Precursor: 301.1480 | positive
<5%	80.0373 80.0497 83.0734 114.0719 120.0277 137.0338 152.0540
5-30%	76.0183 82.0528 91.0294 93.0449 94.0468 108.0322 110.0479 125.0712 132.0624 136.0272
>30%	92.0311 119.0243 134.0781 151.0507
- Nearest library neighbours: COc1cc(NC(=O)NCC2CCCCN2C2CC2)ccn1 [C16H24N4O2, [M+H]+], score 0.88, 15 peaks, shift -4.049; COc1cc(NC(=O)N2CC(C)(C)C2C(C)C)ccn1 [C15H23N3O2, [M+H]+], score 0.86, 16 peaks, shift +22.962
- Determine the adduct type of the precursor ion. [M+H]+
- Neutral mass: 300.1398
- Candidate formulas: C15H22ClFN2O (+0.8 ppm), C8H24N6O2S2 (+1.7 ppm), C13H18F2N4O2 (+3.1 ppm), C16H25FS2 (+8.5 ppm); 29 CHNOPSFCl formulas within 10 ppm
- So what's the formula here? C13H18F2N4O2
- Give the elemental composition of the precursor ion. C13H19F2N4O2+
- Give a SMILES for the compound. c1cc(NC(=O)NC2CCN(CC(F)F)C2)cc(OC)n1
- MS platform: Bruker timsTOF Pro 2
- CE: 60 eV
- Collision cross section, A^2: 171.9
